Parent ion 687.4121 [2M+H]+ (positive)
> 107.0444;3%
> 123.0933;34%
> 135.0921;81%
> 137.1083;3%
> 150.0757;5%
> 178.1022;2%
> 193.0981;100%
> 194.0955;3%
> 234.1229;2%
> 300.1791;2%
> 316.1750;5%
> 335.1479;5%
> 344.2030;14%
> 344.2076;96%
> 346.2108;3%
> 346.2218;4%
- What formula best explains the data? C18H25N5O2
- What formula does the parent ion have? C36H51N10O4+
- What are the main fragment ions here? 344.2076 C18H26N5O2+; 193.0981 C10H13N2O2+; 137.1083 C8H13N2+; 135.0921 C8H11N2+; 123.0933 C7H11N2+
- What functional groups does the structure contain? amide, imidazole, pyrazole
- Which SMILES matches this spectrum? CCn1cnc2c1CCN(C(=O)c1nn(C)c3c1CC(C)OC3C)C2
- MS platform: Bruker timsTOF Pro 2
- CE: 60 eV
- Collision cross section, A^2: 261.0
